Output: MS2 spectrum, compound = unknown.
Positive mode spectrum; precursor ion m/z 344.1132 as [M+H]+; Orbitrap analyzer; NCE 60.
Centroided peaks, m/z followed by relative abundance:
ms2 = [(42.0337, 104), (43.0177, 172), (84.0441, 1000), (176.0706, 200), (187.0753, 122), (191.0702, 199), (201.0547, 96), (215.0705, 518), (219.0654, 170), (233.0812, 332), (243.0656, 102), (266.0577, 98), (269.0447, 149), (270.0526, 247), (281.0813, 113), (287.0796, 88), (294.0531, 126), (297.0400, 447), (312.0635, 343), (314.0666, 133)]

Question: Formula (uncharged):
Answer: C18H17NO6
Question: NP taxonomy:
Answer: Polyketides; Aromatic polyketides; Usnic acid and derivatives
Question: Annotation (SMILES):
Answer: C(C)(=O)c1c(O)c(C)c(O)c2c1OC1=CC(=O)C(=C(C)N)C(=O)C12C
Question: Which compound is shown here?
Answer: Usenamine A
Question: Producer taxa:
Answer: Dolichousnea longissima
